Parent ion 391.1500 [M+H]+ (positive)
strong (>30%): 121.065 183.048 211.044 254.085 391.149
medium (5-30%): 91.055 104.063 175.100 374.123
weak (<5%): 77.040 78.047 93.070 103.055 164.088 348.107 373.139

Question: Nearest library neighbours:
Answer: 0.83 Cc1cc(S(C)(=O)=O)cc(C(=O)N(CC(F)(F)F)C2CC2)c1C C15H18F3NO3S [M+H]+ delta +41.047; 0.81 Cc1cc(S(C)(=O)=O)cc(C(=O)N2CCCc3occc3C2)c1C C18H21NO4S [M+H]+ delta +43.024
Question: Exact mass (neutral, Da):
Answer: 390.1413
Question: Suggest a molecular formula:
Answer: C20H23FN2O3S
Question: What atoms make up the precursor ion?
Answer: C20H24FN2O3S+
Question: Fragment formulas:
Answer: 374.123 C20H21FNO3S+; 254.085 C12H16NO3S+; 211.044 C10H11O3S+
Question: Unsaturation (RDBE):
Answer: 10
Question: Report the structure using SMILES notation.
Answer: Cc1cc(S(C)(=O)=O)cc(C(=O)N2CCNCC2c2cccc(F)c2)c1C
Question: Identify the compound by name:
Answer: 2-(3-fluorophenyl)-1-(5-methanesulfonyl-2,3-dimethylbenzoyl)piperazine
Question: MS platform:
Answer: Bruker timsTOF Pro 2
Question: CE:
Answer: stepped 20/40/60 eV
